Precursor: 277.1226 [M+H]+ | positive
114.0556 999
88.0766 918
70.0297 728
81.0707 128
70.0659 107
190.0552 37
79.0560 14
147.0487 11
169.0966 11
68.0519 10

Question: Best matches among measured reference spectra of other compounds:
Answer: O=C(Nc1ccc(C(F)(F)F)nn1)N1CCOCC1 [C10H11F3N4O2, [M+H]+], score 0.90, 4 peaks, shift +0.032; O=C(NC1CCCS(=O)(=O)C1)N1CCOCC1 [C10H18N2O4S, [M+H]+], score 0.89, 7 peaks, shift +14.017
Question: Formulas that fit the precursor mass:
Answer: C14H19F3S (-2.3 ppm), C11H20N2O4S (+3.4 ppm), C7H19F2N4O3P (-3.5 ppm), C14H17ClN4 (+4.2 ppm), C6H18F2N6O2S (-9.7 ppm); 26 CHNOPSFCl formulas within 10 ppm
Question: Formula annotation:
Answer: C11H20N2O4S
Question: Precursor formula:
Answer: C11H21N2O4S+
Question: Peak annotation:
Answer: 114.0556 C5H8NO2+, 88.0766 C4H10NO+, 70.0297 C3H4NO+
Question: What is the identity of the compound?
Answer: N-[(1,1-dioxo-1lambda6-thian-2-yl)methyl]morpholine-4-carboxamide
Question: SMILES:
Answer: O1CCN(C(=O)NCC2CCCCS2(=O)=O)CC1
Question: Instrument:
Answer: Bruker timsTOF Pro 2
Question: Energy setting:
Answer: 40 eV
